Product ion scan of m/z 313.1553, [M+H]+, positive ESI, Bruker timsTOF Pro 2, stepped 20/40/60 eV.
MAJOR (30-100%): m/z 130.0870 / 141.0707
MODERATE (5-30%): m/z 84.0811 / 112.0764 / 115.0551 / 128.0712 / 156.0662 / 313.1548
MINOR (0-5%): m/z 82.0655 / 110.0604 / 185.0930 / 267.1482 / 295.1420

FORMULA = C18H20N2O3
SMILES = C1CC(C)(C(=O)O)CN1C(=O)NCc1ccc2ccccc2c1
